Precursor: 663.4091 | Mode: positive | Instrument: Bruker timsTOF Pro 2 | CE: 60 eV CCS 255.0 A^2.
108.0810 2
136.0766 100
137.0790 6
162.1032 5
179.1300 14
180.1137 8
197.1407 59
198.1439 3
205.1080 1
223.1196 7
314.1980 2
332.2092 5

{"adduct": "[2M+H]+", "formula": "C17H25N5O2", "smiles": "CC(C)c1[nH]ccc1C(=O)NCC1CC(c2nncn2C)CC1O"}
